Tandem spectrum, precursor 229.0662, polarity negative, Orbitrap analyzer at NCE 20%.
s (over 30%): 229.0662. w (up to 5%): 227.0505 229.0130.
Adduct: [M-H]-
Formula: C14H11FO2
